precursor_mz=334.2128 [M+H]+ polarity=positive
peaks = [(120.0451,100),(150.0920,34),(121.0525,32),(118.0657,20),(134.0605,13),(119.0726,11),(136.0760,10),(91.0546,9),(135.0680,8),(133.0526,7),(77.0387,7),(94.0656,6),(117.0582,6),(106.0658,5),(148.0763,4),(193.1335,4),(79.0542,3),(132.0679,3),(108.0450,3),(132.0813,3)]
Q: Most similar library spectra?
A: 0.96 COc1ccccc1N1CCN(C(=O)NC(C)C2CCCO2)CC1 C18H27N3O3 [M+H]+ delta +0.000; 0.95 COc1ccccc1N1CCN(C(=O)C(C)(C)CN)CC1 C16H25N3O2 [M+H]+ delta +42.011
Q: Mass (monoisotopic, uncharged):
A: 333.2052
Q: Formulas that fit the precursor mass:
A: C18H27N3O3 (+0.8 ppm), C12H28N7O2P (+3.9 ppm), C16H24FN7 (-6.6 ppm), C16H26F3N3O (+8.2 ppm), C14H23N9O (+8.9 ppm); 16 CHNOPSFCl formulas within 10 ppm
Q: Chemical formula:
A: C18H27N3O3
Q: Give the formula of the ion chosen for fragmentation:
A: C18H28N3O3+
Q: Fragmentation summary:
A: 150.0920 C9H12NO+, 134.0605 C8H8NO+, 121.0525 C7H7NO+, 120.0451 C7H6NO+, 118.0657 C8H8N+
Q: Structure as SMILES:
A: COc1ccccc1N1CCN(C(=O)NC2CCOC2(C)C)CC1
Q: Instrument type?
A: Bruker timsTOF Pro 2
Q: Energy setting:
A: 60 eV
Q: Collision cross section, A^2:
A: 185.0
